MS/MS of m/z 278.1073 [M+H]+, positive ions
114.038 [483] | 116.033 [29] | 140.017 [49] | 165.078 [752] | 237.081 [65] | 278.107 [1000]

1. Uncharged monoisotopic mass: 277.0997
2. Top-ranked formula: C12H15N5OS
3. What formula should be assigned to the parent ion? C12H16N5OS+
4. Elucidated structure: Cc1nc(C)c(C(=O)Nc2nnc3n2CCCC3)s1
5. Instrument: Bruker timsTOF Pro 2
6. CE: 20 eV
7. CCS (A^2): 163.6
